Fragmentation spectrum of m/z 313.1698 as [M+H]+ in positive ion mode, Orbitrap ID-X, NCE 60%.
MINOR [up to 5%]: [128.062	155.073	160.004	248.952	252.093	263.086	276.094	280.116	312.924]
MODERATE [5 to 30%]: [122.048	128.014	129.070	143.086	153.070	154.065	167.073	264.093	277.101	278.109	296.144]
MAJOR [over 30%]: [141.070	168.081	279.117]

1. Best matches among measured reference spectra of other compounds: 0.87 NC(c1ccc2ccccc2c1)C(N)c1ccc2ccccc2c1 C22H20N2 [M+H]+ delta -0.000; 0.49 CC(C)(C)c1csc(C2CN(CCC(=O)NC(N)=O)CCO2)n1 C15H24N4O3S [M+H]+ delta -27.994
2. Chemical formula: C22H20N2
3. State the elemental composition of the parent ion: C22H21N2+
4. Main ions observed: 279.117 C22H15+; 168.081 C12H10N+; 141.070 C11H9+
